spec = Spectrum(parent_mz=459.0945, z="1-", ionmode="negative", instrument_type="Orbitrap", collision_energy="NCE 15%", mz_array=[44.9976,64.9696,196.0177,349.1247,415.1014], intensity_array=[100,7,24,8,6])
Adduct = [M+HCOO]-
Neutral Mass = 414.0962
Formula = C20H16F2N4O2S
Precursor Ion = C21H17F2N4O4S-
Smiles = Cc1nnc2ccc(S(=O)(=O)N(Cc3ccccc3)c3cc(F)cc(F)c3)cn12
